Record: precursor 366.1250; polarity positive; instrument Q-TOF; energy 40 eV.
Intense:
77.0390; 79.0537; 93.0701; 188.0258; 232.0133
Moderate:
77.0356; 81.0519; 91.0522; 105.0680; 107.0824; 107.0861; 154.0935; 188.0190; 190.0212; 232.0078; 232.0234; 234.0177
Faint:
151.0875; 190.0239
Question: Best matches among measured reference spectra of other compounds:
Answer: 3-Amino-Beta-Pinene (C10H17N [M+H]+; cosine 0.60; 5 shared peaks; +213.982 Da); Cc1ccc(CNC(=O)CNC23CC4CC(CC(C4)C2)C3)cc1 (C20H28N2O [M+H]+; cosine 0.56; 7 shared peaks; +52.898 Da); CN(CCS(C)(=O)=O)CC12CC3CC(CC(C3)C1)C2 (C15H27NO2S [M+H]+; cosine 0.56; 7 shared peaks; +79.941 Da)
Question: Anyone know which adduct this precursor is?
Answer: [M+Na]+
Question: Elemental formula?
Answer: C18H21N3O2S
Question: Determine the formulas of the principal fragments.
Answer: 188.0258 C7H7N3NaS+; 107.0861 C8H11+; 93.0701 C7H9+; 79.0537 C6H7+; 77.0390 C6H5+
Question: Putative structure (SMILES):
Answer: c1nn(C)cc1-c1nc(C(=O)OCC2=CCC3CC2C3(C)C)cs1
